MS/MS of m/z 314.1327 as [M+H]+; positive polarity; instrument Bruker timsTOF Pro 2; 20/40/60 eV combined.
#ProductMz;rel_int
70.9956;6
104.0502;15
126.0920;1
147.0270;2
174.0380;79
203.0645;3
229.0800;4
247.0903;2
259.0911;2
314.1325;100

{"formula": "C17H19N3OS", "smiles": "C1(NC(=O)C2CC2)CN(Cc2csc(-c3ccccc3)n2)C1", "name": "N-{1-[(2-phenyl-1,3-thiazol-4-yl)methyl]azetidin-3-yl}cyclopropanecarboxamide"}
